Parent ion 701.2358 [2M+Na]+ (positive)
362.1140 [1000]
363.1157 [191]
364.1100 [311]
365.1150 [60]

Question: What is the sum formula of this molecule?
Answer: C17H22ClNO4
Question: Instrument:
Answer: Bruker timsTOF Pro 2
Question: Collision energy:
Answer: 40 eV
Question: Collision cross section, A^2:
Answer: 251.5
